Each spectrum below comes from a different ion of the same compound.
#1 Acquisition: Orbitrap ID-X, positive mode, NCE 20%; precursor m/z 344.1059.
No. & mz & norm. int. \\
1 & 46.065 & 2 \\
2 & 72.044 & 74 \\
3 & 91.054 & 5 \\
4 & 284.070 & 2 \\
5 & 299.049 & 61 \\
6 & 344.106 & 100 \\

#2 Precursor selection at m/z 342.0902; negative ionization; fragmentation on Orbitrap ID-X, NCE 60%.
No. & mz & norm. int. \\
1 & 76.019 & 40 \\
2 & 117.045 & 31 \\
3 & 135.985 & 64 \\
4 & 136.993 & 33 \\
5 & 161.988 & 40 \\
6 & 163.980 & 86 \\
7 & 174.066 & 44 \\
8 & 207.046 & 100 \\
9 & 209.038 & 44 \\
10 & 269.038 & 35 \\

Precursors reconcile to 343.0986 from 344.1059 as [M+H]+; 343.0975 from 342.0902 as [M-H]-.
Best-fit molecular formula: C17H17N3O3S. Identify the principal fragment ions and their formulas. from the [M-H]- precursor, 269.038 C14H9N2O2S-; 163.980 C7H2NO2S-; 161.988 C7H2N2OS-. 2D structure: Cc1c(C(=O)N(C)C)sc2[nH]c(=O)n(Cc3ccccc3)c(=O)c12.
